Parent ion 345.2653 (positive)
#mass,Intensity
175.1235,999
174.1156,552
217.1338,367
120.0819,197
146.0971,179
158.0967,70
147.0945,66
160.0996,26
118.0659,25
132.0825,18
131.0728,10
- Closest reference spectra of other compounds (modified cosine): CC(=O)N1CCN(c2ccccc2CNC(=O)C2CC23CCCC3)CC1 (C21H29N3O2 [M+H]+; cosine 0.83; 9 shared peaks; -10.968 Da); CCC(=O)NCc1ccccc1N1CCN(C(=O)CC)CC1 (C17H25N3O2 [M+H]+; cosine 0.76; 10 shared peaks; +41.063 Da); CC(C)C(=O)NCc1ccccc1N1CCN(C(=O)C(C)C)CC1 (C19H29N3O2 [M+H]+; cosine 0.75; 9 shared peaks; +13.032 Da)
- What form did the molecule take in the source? [M+H]+
- Which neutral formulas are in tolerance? C20H32N4O (+1.2 ppm), C20H40S2 (+2.6 ppm), C13H29FN10 (+5.7 ppm); 11 CHNOPSFCl formulas within 10 ppm
- what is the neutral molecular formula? C20H32N4O
- Candidate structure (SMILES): CC(=O)N1CCN(c2ccccc2CNCC2CCCN(C)C2)CC1
- Instrument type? Bruker timsTOF Pro 2
- Collision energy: 40 eV
- CCS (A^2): 177.5
